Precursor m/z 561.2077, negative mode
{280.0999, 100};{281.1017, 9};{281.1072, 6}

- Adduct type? [2M-H]-
- Neutral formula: C14H16FNO4
- Instrument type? Bruker timsTOF Pro 2
- Which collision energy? 20 eV
- Collision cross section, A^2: 223.8
